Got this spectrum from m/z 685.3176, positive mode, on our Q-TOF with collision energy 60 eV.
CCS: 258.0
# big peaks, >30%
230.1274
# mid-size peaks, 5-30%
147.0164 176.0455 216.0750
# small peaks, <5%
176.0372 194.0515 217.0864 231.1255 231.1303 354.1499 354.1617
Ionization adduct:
[2M+Na]+
Exact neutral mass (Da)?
331.1644
Determine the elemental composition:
C16H21N5O3
Top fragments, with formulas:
230.1274 C11H17N3NaO+; 216.0750 C9H11N3NaO2+; 147.0164 C5H4N2NaO2+
2D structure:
Cc1conc1NC(=O)N1CCC(Oc2cccnc2N(C)C)C1
